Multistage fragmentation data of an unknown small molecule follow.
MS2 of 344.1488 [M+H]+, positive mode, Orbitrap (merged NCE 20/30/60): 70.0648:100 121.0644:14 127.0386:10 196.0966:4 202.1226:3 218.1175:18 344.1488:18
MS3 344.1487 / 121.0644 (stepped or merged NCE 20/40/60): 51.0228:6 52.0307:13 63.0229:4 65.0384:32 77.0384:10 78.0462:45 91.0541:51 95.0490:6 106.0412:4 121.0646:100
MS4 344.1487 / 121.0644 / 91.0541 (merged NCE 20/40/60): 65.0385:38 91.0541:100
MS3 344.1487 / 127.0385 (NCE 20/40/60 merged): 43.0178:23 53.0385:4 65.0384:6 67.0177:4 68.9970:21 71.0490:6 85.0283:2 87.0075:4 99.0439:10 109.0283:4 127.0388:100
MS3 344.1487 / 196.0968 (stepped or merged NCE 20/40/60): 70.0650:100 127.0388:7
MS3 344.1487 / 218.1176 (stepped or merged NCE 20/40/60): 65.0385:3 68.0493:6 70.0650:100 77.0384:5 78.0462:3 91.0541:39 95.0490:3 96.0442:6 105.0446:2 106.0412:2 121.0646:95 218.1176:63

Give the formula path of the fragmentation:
C19H22NO5+, minus C11H13NO4 gives C8H9O+, minus CH2O gives C7H7+
C19H22NO5+, minus C13H15NO2 gives C6H7O3+
C19H22NO5+, minus C9H8O2 gives C10H14NO3+
C19H22NO5+, minus C6H6O3 gives C13H16NO2+
So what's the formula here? C19H21NO5. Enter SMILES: COc1cccc(CC(=O)N2CCC(Oc3cc(C)oc(=O)c3)C2)c1.
